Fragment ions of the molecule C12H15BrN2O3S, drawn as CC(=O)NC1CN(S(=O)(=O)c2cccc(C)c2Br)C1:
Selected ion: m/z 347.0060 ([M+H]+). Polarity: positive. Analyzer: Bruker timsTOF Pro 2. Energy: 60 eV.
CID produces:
HIGH, >30%: 168.9653 [C7H6Br+],90.0464 [C7H6+],89.0386 [C7H5+]
CCS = 163.1
